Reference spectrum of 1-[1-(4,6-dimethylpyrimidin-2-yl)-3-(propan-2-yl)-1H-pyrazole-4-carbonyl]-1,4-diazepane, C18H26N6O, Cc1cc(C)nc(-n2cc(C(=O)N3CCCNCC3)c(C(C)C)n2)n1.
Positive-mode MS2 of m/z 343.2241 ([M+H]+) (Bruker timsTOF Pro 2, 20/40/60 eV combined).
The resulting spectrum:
343.225 , 23
243.125 , 100
225.115 , 3
215.130 , 15
175.100 , 4
172.101 , 3
107.061 , 7
